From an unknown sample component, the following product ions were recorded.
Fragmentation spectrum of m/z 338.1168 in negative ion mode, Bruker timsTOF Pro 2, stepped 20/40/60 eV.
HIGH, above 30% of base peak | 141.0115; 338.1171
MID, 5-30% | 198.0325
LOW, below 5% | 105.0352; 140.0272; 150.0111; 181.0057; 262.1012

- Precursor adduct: [M-H]-
- Suggest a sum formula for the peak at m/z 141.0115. C7H6ClO-
- Which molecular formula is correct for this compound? C17H22ClNO4
- Unsaturation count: 7
- Detected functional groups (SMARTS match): amide; alcohol; benzene ring; aryl chloride
- Structure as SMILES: Clc1ccc(OCC(=O)NC2CC(O)C23CCOCC3)c(C)c1
